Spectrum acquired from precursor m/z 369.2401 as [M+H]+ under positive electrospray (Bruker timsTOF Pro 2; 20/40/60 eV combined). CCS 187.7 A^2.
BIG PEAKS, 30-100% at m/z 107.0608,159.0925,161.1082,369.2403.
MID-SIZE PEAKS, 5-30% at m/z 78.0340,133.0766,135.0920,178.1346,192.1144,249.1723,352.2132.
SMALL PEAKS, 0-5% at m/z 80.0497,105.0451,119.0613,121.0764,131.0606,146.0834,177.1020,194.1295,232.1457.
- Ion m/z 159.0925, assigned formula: C10H11N2+
- So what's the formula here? C20H28N6O
- Sum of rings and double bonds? 10
- functional_groups: lactam; secondary amine; aniline nitrogen; pyridine; piperidine; pyrazole
- Top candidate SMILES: CCn1cc(C2NC(=O)CCC2NC2CCN(c3ccccn3)CC2)cn1
- Best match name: (5R,6S)-6-(1-ethyl-1H-pyrazol-4-yl)-5-{[1-(pyridin-2-yl)piperidin-4-yl]amino}piperidin-2-one
